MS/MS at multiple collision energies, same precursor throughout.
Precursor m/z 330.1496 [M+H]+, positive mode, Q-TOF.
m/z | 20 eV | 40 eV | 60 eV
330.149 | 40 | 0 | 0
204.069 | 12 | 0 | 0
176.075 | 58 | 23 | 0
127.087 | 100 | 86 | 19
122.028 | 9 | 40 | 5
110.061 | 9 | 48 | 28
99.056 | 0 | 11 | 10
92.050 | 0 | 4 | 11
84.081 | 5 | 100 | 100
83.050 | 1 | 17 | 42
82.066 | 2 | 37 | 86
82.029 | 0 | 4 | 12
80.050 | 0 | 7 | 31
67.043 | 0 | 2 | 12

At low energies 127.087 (C6H11N2O+) dominates the spectrum; 84.081 (C5H10N+) does so at high energies.
1. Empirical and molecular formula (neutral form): C14H23N3O4S
2. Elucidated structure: CCS(=O)(=O)N1CCC(c2nc(C3CCOCC3)no2)CC1
